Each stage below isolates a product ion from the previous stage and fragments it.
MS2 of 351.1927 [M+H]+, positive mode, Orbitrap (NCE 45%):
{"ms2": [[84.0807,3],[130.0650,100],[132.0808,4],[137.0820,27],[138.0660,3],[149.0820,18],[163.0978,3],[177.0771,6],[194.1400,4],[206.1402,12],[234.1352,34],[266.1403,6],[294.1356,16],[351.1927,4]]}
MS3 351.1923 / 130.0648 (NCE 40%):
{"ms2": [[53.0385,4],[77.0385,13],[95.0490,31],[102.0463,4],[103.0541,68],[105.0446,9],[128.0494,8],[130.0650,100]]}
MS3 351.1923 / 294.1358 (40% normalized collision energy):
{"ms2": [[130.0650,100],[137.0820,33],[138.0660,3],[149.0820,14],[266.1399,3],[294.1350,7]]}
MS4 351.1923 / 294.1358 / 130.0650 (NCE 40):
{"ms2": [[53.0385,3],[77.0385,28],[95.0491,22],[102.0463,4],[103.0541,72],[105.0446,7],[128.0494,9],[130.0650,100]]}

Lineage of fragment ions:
C19H23N6O+, minus C10H15N5O gives C9H8N+
C19H23N6O+, minus C3H7N gives C16H16N5O+, minus C7H8N4O gives C9H8N+
FORMULA	C19H22N6O
SMILES	N1(c2cc(NC(=O)Cn3ccc4ccccc43)ncn2)CCN(C)CC1
